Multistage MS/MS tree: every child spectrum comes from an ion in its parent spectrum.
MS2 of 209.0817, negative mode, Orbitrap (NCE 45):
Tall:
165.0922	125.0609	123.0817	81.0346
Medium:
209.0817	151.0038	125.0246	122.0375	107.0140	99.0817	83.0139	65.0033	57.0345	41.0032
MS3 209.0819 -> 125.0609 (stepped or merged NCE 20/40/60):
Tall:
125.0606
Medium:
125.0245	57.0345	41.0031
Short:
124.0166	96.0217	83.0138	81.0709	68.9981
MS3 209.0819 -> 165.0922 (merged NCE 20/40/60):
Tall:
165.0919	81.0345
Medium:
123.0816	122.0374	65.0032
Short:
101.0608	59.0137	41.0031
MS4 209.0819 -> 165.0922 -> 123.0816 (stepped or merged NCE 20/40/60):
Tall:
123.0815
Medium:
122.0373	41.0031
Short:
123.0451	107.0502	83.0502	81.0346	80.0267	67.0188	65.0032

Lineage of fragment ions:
C11H13O4- -(C4H4O2)-> C7H9O2-
C11H13O4- -(CO2)-> C10H13O2- -(C2H2O)-> C8H11O-
1. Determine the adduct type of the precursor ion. [M-H]-
2. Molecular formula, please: C11H14O4
3. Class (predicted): Organic oxygen compounds > Organooxygen compounds > Carbonyl compounds
4. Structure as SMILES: CC(C)CC(=O)c1c(O)cc(O)cc1O
5. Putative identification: phlorisovalerophenone
